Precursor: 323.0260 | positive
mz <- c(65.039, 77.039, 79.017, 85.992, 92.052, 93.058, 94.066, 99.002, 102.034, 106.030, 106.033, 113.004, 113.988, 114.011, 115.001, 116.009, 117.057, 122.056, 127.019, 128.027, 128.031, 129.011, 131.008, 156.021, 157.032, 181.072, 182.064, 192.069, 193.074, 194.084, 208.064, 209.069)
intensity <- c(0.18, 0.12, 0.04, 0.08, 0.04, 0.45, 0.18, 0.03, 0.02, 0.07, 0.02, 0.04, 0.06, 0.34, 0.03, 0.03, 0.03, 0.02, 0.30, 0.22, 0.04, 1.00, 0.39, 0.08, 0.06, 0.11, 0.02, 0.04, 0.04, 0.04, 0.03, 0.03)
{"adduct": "[M+H]+", "candidate_formulas": "C11H9ClF6O2 (-2.5 ppm), C14H11ClN2O3S (+2.6 ppm), C12H13ClFO5P (+4.4 ppm), C10H9F3N4OS2 (+5.4 ppm); 108 CHNOPSFCl formulas within 10 ppm", "formula": "C14H11ClN2O3S", "fragments": "156.021 C7H7ClNO+, 128.027 C6H7ClN+, 114.011 C5H5ClN+, 106.030 C6H4NO+, 94.066 C6H8N+, 93.058 C6H7N+, 77.039 C6H5+", "rdbe": "10", "smiles": "COc1ccc(Cl)c(NS(=O)(=O)c2ccccc2C#N)c1", "instrument": "Bruker timsTOF Pro 2", "collision_energy": "60 eV", "ccs": "162.3"}
